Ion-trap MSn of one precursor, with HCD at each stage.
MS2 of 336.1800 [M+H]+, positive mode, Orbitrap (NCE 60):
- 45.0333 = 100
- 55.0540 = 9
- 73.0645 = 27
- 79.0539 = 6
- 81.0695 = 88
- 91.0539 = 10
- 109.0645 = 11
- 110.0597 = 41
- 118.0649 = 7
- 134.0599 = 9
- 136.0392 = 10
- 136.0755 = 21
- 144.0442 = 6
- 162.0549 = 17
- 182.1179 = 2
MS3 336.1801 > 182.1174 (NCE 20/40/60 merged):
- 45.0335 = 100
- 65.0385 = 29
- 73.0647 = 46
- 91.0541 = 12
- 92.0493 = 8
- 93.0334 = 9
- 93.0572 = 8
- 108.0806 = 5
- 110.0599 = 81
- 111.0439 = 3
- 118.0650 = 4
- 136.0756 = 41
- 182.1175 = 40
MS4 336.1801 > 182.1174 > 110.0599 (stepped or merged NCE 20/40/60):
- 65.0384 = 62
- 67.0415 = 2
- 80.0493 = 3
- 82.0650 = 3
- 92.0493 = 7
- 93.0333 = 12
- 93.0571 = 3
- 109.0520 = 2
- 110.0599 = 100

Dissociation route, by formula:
C18H26NO5+ -(C8H10O3)-> C10H16NO2+ -(C4H8O)-> C6H8NO+
1. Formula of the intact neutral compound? C18H25NO5
2. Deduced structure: CCOCCOc1cccc(NC(=O)C2CCCCC2C(=O)O)c1
3. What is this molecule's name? 2-{[3-(2-ethoxyethoxy)anilino]carbonyl}cyclohexanecarboxylic acid
